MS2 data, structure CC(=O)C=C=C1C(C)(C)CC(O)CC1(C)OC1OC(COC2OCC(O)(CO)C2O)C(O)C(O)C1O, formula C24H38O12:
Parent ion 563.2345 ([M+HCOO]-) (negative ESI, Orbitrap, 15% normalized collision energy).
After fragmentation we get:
HIGH, > 30 %: m/z 149.045 [C5H9O5-], 311.097 [C11H19O10-]
MID, 5–30 %: m/z 89.024 [C3H5O3-], 101.024 [C4H5O3-], 131.035 [C5H7O4-], 161.045 [C6H9O5-], 191.056 [C7H11O6-], 221.066 [C8H13O7-], 251.076 [C9H15O8-], 293.086 [C11H17O9-]
LOW, ≤ 5 %: m/z 143.035 [C6H7O4-]
